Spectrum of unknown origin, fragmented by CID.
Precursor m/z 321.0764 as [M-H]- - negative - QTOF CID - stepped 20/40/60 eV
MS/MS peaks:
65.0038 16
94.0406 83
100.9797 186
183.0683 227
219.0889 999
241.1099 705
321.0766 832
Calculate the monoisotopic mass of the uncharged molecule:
322.0833
Formula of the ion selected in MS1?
C14H14ClN4O3-
Which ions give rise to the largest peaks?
241.1099 C13H13N4O-; 219.0889 C10H11N4O2-; 183.0683 C10H7N4-; 100.9797 C4H2ClO-; 94.0406 C4H4N3-
Interpret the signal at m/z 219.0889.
C10H11N4O2-
m/z 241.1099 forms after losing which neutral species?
CHClO2
Molecular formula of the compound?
C14H15ClN4O3
How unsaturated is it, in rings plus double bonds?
9
Contained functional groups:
amide, aniline nitrogen, furan, pyrimidine, aryl chloride
Deduced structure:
O=C(NC1CCOCC1Nc1ccncn1)c1ccoc1Cl
Name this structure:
2-chloro-N-[(3S,4S)-3-[(pyrimidin-4-yl)amino]oxan-4-yl]furan-3-carboxamide
